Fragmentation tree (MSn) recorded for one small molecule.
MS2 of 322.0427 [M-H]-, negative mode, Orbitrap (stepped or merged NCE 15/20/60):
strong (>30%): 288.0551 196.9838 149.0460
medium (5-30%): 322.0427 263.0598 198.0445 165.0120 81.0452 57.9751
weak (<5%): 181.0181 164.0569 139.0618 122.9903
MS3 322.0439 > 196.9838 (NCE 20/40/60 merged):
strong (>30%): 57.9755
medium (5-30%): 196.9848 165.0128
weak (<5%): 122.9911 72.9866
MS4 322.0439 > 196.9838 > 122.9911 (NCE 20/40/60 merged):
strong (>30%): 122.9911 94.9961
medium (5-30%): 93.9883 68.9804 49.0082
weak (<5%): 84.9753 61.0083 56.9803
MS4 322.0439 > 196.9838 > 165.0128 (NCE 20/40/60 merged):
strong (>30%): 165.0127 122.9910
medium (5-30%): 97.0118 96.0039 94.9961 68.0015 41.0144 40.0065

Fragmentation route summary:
C12H12N5O2S2- -(C5H7N3O)-> C7H5N2OS2- -(CH2N2S)-> C6H3OS-
C12H12N5O2S2- -(C5H7N3O)-> C7H5N2OS2- -(S)-> C7H5N2OS-
{"formula": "C12H13N5O2S2", "smiles": "c1(C(=O)NC(=S)NNC(=O)Cc2cccs2)ccnn1C"}
